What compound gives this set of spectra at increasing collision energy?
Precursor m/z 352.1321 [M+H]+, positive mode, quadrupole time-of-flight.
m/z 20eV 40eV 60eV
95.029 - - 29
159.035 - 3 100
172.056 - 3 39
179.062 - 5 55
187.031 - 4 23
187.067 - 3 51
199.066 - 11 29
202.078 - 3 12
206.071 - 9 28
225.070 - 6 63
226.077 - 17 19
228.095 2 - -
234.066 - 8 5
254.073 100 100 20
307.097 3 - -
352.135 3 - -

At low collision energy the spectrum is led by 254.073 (C14H9FN3O+); at high energy, 159.035 (C9H4FN2+) takes over.
What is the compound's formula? C17H14FN7O. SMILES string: c1(-n2ncc(C(=O)NCc3c[nH]nn3)c2-n2cccc2)ccccc1F. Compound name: 1-(2-fluorophenyl)-5-(1H-pyrrol-1-yl)-N-[(1H-1,2,3-triazol-4-yl)methyl]-1H-pyrazole-4-carboxamide.
